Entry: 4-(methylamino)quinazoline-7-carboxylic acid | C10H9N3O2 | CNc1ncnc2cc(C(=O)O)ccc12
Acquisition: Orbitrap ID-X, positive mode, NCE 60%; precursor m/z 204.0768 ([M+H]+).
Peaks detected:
(90.0337; 29) | (104.0493; 37) | (106.0650; 30) | (129.0446; 41) | (131.0602; 100) | (132.0681; 31) | (143.0477; 33) | (145.0396; 25) | (158.0712; 62) | (159.0552; 24) | (160.0868; 38) | (162.0423; 50) | (173.0346; 37) | (175.0503; 77) | (187.0502; 22) | (204.0767; 50)
